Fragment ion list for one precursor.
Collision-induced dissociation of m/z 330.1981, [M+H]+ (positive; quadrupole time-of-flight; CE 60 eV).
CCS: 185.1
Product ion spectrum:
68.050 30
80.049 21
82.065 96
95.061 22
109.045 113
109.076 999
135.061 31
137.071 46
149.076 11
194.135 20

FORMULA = C19H24FN3O
SMILES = Cc1c(CC(=O)N2CCC(Cc3cccc(F)c3)CC2)cnn1C
NAME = 2-(1,5-dimethyl-1H-pyrazol-4-yl)-1-{4-[(3-fluorophenyl)methyl]piperidin-1-yl}ethan-1-one
